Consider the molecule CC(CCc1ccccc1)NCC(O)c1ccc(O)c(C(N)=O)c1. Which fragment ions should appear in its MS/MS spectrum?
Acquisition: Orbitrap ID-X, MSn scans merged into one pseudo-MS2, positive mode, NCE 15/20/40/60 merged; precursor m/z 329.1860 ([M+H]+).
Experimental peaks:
65.039; 25 = C5H5+ / 91.054; 100 = C7H7+ / 134.060; 17 = C8H8NO+ / 162.055; 81 = C9H8NO2+ / 164.071; 21 = C9H10NO2+ / 165.055; 22 = C9H9O3+ / 207.113; 18 = C11H15N2O2+ / 311.176; 41 = C19H23N2O2+
